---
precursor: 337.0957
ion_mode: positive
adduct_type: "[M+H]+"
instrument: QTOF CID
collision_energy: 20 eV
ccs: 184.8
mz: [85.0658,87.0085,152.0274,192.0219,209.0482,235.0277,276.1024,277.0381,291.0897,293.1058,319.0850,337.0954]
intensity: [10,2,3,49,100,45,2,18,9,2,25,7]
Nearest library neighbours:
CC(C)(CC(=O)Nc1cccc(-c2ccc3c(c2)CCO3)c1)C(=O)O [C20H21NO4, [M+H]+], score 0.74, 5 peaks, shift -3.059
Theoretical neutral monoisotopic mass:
336.0877
Formulas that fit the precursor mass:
C12H18FN2O6P (-0.7 ppm), C9H16F4N4O3S (+1.5 ppm), C16H17ClN2O4 (+2.2 ppm); 97 CHNOPSFCl formulas within 10 ppm
Formula:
C16H17ClN2O4
Fragment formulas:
319.0850 C16H16ClN2O3+; 277.0381 C13H10ClN2O3+; 235.0277 C11H8ClN2O2+; 209.0482 C10H10ClN2O+; 192.0219 C10H7ClNO+
Top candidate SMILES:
CC(C)C(C(=O)O)C(=O)NCc1cc(-c2ccc(Cl)cc2)no1
